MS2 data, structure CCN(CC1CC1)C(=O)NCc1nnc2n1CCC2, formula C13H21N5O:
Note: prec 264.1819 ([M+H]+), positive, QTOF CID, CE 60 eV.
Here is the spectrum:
Abundant	122.0720
Less abundant	93.0583 110.0721 165.0778
Low abundance	68.0506 77.0394 82.0412 94.0663
